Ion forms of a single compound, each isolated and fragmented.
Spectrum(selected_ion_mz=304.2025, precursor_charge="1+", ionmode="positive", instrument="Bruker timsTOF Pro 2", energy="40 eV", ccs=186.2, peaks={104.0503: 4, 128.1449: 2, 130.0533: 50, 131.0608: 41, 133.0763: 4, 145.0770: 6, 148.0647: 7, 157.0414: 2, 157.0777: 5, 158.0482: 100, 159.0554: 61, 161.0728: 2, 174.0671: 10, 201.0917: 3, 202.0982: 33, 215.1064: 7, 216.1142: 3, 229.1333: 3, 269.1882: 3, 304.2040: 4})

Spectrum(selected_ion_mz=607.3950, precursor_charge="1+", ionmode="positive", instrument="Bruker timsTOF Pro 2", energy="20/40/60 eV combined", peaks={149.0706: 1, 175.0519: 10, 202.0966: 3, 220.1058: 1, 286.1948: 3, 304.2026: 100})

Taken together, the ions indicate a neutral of 303.1952 from 304.2025 as [M+H]+; 303.1939 from 607.3950 as [2M+H]+.
1. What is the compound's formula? C17H25N3O2
2. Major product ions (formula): from the [M+H]+ precursor, 202.0982 C11H12N3O+; 159.0554 C9H7N2O+; 158.0482 C9H6N2O+; 131.0608 C8H7N2+; 130.0533 C8H6N2+
3. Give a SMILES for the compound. C(=O)(c1ccc2[nH]c(CO)nc2c1)N(CC)CC(CC)CC
